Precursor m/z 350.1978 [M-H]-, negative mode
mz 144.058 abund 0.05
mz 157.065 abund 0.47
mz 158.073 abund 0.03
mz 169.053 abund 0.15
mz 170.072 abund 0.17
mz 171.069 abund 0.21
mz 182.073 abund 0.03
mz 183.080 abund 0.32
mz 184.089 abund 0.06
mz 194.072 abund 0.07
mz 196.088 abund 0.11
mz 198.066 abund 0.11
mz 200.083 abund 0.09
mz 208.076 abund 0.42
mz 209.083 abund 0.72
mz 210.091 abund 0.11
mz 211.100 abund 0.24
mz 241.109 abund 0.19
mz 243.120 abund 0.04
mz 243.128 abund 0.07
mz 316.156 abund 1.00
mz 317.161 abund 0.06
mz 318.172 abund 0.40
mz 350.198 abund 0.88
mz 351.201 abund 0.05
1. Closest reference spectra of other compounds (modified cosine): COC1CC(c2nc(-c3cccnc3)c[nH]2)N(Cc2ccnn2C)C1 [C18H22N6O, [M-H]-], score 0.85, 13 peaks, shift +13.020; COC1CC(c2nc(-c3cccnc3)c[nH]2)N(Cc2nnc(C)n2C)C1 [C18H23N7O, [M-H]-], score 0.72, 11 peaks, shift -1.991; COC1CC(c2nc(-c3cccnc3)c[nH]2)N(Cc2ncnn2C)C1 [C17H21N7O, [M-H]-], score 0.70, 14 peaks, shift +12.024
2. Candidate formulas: C19H29NO5 (+1.4 ppm), C17H31F2NO2S (+2.0 ppm), C20H25N5O (-2.4 ppm), C12H27ClFN9 (-3.2 ppm), C20H30FNOS (+5.3 ppm); 23 CHNOPSFCl formulas within 10 ppm
3. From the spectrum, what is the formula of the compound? C20H25N5O
4. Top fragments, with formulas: 318.172 C19H20N5-; 316.156 C19H18N5-; 209.083 C12H9N4-
5. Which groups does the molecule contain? methoxy; tertiary amine; pyridine; pyrrolidine; imidazole
6. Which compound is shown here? 3-{2-[(2S,4R)-1-[(1-ethyl-1H-pyrrol-2-yl)methyl]-4-methoxypyrrolidin-2-yl]-1H-imidazol-4-yl}pyridine
7. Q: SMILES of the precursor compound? CCn1cccc1CN1CC(OC)CC1c1nc(-c2cccnc2)c[nH]1
8. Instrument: Bruker timsTOF Pro 2
9. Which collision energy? 40 eV
10. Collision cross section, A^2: 198.2
